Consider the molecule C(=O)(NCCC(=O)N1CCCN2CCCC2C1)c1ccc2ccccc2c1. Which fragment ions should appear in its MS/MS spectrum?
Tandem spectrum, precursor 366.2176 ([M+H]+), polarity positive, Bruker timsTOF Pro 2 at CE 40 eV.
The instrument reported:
strong (>30%): 155.050 [C11H7O+]
medium (5-30%): 112.076 [C6H10NO+] 127.055 [C10H7+] 141.139 [C8H17N2+] 195.150 [C11H19N2O+] 226.087 [C14H12NO2+]
weak (<5%): 98.097 [C6H12N+] 165.139 [C10H17N2+]
CCS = 184.7
